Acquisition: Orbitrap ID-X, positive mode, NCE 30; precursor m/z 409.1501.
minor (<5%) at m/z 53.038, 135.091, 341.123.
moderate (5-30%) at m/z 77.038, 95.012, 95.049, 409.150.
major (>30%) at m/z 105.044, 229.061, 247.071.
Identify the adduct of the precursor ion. [M+H]+
State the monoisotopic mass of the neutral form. 408.1434
Elemental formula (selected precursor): C21H21N4O5+
Major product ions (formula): 229.061 C12H9N2O3+; 105.044 C6H5N2+; 95.012 C5H3O2+; 77.038 C6H5+
Deduce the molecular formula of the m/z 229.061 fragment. C12H9N2O3+
Seeing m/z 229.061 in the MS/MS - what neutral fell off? C9H12N2O2
Which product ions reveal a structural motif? 77.038 = phenyl
Identify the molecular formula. C21H20N4O5
Double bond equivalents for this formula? 14
Detected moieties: amide, methoxy, benzene ring, piperazine, furan
Proposed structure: O=C(c1nn(-c2ccccc2)c(=O)cc1OC)N1CCN(C(=O)c2ccco2)CC1
